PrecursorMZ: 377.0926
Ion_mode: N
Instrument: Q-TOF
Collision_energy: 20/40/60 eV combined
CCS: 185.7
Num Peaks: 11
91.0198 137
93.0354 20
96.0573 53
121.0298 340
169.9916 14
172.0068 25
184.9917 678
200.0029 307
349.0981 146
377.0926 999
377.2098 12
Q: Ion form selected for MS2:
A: [M-H]-
Q: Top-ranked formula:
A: C16H18N4O5S
Q: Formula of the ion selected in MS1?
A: C16H17N4O5S-
Q: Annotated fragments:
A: 349.0981 C15H17N4O4S-; 200.0029 C7H6NO4S-; 184.9917 C7H5O4S-; 121.0298 C7H5O2-; 96.0573 C4H6N3-; 91.0198 C6H3O-
Q: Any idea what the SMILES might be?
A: Cn1nccc1N1CCCC(NS(=O)(=O)c2ccc3c(c2)OCO3)C1=O
